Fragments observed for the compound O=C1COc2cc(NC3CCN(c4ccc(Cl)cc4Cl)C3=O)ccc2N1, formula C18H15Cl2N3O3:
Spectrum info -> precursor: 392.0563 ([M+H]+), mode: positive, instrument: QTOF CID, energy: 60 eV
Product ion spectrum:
strong (>30%): 135.0556 [C7H7N2O+] 164.0587 136.0634 173.9875 [C7H6Cl2N+]
medium (5-30%): 108.0686 [C6H8N2+] 94.0528 [C5H6N2+] 191.0825 123.0559 [C6H7N2O+]
